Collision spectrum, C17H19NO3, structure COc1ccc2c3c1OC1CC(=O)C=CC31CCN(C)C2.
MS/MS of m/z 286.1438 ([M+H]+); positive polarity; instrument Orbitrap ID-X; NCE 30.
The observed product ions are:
m/e	Rel. Int.
229.087	100
225.092	57
58.065	50
286.145	26
201.091	18
197.096	17
173.096	5
195.081	4
207.081	4
255.102	4
257.118	4
237.092	4
